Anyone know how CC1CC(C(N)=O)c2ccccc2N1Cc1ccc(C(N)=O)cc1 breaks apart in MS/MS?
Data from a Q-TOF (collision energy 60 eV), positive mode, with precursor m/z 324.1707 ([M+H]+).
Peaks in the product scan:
# m/e,INTENSITY %,label
77.0397,9,C6H5+
79.0551,5,C6H7+
91.0553,3,C7H7+
105.0707,3,C8H9+
106.0660,100,C7H8N+
117.0582,10,C8H7N+
118.0661,10,C8H8N+
130.0659,51,C9H8N+
134.0607,7,C8H8NO+
143.0745,6,C10H9N+
144.0817,71,C10H10N+
146.0972,60,C10H12N+
158.0972,5,C11H12N+
165.0708,4,C13H9+
219.1045,5,C16H13N+
235.1361,6,C17H17N+
CCS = 178.0
